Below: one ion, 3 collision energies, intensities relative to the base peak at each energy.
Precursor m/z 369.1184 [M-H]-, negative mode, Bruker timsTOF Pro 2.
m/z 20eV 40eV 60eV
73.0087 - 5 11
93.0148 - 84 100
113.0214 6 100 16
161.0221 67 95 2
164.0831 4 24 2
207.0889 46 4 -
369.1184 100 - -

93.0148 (C6H2F-) becomes the base peak at high energy, while 369.1184 (C16H16F3N4O3-) holds that role at low energy.
Base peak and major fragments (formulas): 207.0889 C9H11N4O2-, 164.0831 C8H10N3O-, 161.0221 C7H4F3O-, 113.0214 C6H3F2-, 93.0148 C6H2F-, 73.0087 C6H-. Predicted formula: C16H17F3N4O3. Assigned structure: COCc1nc2n(n1)CC(NC(=O)c1cc(OC(F)F)ccc1F)CC2.
